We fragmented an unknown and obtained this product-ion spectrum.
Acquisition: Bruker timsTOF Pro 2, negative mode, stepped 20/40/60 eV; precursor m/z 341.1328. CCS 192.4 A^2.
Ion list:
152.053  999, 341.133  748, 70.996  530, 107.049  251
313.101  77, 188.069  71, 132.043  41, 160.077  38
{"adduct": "[M-H]-", "fragments": "313.101 C17H17N2O2S-, 152.053 C8H10NS-, 107.049 C7H7O-", "formula": "C19H22N2O2S", "smiles": "Cc1cccc2c1OCCC2NC(=O)c1sc(CC2CC2)nc1C"}
